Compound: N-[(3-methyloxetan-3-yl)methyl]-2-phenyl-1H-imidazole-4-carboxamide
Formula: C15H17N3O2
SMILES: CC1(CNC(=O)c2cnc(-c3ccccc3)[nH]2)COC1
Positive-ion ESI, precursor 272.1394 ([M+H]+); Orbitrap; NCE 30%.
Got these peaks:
strong (>30%): 189.0657
medium (5-30%): 200.0817 272.1393 171.0553 170.0712
weak (<5%): 84.0806
